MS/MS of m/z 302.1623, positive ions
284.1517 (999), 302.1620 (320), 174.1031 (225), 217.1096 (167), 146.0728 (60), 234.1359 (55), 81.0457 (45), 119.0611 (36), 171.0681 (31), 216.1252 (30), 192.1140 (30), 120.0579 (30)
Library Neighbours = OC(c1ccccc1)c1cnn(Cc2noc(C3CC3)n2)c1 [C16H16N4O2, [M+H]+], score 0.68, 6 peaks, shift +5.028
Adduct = [M+H]+
Candidate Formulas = C13H24N3O3P (-1.7 ppm), C14H24ClN3O2 (-2.3 ppm), C15H19N5O2 (+3.8 ppm); 22 CHNOPSFCl formulas within 10 ppm
Formula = C15H19N5O2
Fragments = 284.1517 C15H18N5O+, 174.1031 C10H12N3+, 146.0728 C8H8N3+
Groups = alcohol, piperidine
Smiles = OCc1cnc(N2CCCC(c3noc(C4CC4)n3)C2)cn1
Instrument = Bruker timsTOF Pro 2
Collision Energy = 20/40/60 eV combined
Ccs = 172.4
